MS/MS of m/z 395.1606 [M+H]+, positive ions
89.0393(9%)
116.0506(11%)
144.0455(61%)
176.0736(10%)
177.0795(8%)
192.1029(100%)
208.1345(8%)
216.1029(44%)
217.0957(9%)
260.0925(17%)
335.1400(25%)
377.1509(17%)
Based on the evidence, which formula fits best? C22H22N2O5. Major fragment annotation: 377.1509 C22H21N2O4+, 335.1400 C20H19N2O3+, 216.1029 C13H14NO2+, 192.1029 C11H14NO2+, 144.0455 C9H6NO+. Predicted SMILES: c1cccc2[nH]c(C(=O)N3CCc4cc(OC)c(OC)cc4C3CC(=O)O)cc12. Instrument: Bruker timsTOF Pro 2. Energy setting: 20/40/60 eV combined. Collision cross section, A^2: 199.4.
